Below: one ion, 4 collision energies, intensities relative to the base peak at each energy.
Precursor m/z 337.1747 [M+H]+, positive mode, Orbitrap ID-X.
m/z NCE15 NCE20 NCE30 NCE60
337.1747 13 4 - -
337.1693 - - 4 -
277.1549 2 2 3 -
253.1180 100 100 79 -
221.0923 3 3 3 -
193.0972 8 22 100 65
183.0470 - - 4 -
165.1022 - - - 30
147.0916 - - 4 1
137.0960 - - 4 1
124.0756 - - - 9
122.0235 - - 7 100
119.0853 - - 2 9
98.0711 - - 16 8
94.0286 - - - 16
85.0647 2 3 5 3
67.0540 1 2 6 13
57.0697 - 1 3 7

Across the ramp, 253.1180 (C12H17N2O4+) is the base peak at the low end and 122.0235 (C6H4NO2+) at the high end.
{"fragments": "253.1180 C12H17N2O4+, 193.0972 C10H13N2O2+, 165.1022 C9H13N2O+, 122.0235 C6H4NO2+, 94.0286 C5H4NO+, 67.0540 C5H7+", "formula": "C17H24N2O5", "smiles": "O=C(NC(C(=O)OC)C(C)C)c1ccnc(OC2CCOCC2)c1"}
